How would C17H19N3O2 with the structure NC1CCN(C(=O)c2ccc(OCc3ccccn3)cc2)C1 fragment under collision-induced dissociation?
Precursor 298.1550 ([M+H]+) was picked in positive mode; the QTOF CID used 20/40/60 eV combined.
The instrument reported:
Intense, 30-100%: m/z 212.0713 [C13H10NO2+],92.0497 [C6H6N+]
Moderate, 5-30%: m/z 156.0808 [C11H10N+],298.1529 [C17H20N3O2+],184.0752 [C12H10NO+],65.0387 [C5H5+],154.0655 [C11H8N+]
Faint, 0-5%: m/z 93.0581 [C6H7N+]
